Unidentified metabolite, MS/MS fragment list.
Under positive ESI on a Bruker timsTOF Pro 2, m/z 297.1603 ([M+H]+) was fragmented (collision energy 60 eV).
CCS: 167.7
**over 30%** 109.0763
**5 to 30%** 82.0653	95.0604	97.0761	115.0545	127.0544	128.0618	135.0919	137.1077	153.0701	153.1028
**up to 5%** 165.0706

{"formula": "C18H20N2O2", "groups": "alcohol, benzene ring, pyrazole", "smiles": "Cc1cc(C)n(CC(O)COc2cccc3ccccc23)n1"}
